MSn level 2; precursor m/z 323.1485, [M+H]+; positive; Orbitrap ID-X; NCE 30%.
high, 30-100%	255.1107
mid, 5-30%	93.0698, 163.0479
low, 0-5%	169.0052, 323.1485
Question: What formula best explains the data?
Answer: C16H17F3N4
Question: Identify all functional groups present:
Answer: pyridine, piperidine, pyrrolidine, pyrazole, trifluoromethyl
Question: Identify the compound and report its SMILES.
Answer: FC(F)(F)c1ccnc(N2C3CCC2CC(n2cccn2)C3)c1
